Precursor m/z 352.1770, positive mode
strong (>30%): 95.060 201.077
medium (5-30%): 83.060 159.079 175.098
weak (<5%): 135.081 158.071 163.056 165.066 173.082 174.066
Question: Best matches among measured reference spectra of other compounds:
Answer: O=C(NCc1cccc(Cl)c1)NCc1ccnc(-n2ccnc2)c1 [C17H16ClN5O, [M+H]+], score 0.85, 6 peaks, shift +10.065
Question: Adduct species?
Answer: [M+H]+
Question: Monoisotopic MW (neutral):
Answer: 351.1695
Question: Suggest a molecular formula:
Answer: C19H21N5O2
Question: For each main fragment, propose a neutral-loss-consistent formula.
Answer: 201.077 C10H9N4O+; 175.098 C9H11N4+; 83.060 C4H7N2+
Question: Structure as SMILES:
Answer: COc1cccc(CCNC(=O)NCc2ccc(-n3ccnc3)nc2)c1
Question: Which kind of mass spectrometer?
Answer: Orbitrap ID-X
Question: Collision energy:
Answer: 45% (normalized)
